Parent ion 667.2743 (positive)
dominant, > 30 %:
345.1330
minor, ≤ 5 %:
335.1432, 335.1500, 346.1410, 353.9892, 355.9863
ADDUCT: [2M+Na]+
FORMULA: C18H18N4O2
INSTRUMENT: Bruker timsTOF Pro 2
COLLISION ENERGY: 40 eV
CCS: 241.1
